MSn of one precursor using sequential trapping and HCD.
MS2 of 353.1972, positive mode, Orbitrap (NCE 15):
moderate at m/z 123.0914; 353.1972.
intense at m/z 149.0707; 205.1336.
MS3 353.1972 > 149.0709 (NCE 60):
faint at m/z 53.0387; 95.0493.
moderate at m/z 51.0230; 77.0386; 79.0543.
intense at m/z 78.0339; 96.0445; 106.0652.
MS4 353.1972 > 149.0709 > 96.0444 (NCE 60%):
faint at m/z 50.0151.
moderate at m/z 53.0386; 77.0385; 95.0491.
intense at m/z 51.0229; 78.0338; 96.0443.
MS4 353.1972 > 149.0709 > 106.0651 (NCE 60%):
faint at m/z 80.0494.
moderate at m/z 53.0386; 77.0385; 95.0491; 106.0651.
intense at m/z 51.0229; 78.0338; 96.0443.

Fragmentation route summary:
C20H25N4O2+ -(C12H16N2O)-> C8H9N2O+ -(C3H3N)-> C5H6NO+
C20H25N4O2+ -(C12H16N2O)-> C8H9N2O+ -(CHNO)-> C7H8N+
Q: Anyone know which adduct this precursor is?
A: [M+H]+
Q: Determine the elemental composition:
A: C20H24N4O2
Q: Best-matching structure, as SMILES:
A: CC(NC(=O)NC1CCCN(Cc2ccccc2)C1=O)c1ccccn1
